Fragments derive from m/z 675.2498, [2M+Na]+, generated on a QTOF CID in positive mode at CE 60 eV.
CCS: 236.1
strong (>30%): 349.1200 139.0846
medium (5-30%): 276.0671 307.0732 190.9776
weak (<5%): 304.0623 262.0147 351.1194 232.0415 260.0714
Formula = C15H22N2O4S
Precursor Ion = C30H44N4NaO8S2+
Fragments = 276.0671 C12H15NNaO3S+, 190.9776 C7H4NaO3S+, 139.0846 C5H12N2NaO+
Rdbe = 6
Groups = amide, sulfone, benzene ring
Smiles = C(=O)(C(C)NC(=O)c1ccccc1S(=O)(=O)C(C)C)N(C)C
Name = N,N-dimethyl-2-{[2-(propane-2-sulfonyl)phenyl]formamido}propanamide
